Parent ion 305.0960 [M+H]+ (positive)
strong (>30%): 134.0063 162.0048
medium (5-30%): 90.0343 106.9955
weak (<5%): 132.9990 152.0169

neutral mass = 304.0882
candidate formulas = C15H13F5O (+0.2 ppm), C15H16N2O3S (+1.8 ppm), C13H18F2N2S2 (+2.6 ppm), C13H18FO5P (+3.7 ppm), C17H14F2O3 (-7.8 ppm); 59 CHNOPSFCl formulas within 10 ppm
formula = C15H16N2O3S
groups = carboxylic acid, amide, benzene ring, pyrrolidine, thiazole
smiles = CC1CN(C(=O)c2cccc3scnc23)CC1(C)C(=O)O
instrument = Bruker timsTOF Pro 2
collision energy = 60 eV
ccs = 166.8
